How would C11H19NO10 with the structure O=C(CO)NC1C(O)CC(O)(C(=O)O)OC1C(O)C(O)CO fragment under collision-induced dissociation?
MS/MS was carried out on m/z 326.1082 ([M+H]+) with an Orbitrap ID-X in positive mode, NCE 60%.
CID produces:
45.033 (17.0) [C2H5O+]; 55.018 (21.6) [C3H3O+]; 67.054 (28.5); 68.049 (27.3) [C4H6N+]; 76.039 (19.3) [C2H6NO2+]; 81.033 (20.6) [C5H5O+]; 84.044 (42.3) [C4H6NO+]; 95.049 (32.2); 96.044 (18.7) [C5H6NO+]; 97.028 (17.1) [C5H5O2+]; 110.060 (15.6) [C6H8NO+]; 121.028 (100.0); 122.060 (14.0); 123.044 (19.0) [C7H7O2+]; 125.023 (15.6) [C6H5O3+]; 151.039 (18.1)
